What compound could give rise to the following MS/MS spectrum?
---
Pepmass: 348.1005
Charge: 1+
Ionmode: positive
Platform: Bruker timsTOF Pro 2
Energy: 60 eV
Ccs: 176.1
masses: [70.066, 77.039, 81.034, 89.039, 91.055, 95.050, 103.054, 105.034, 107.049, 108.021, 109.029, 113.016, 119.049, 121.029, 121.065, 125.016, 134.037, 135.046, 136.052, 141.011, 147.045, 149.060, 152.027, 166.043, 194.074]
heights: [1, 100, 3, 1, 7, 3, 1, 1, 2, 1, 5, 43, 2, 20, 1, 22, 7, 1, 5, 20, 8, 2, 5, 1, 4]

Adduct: [M+H]+
Formula: C18H18ClNO4
Smiles: CN(CC1COc2ccccc2O1)C(C(=O)O)c1cccc(Cl)c1
Name: 2-(3-chlorophenyl)-2-{[(2,3-dihydro-1,4-benzodioxin-2-yl)methyl](methyl)amino}acetic acid
